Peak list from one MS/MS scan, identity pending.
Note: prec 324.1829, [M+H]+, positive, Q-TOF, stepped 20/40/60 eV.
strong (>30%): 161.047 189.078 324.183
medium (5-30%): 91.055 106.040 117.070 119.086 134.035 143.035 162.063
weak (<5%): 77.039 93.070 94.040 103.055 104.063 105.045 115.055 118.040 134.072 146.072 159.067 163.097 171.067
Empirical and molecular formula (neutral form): C18H21N5O
Compound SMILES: c1nn(CC)cc1-c1n[nH]cc1C(=O)NCCc1cccc(C)c1
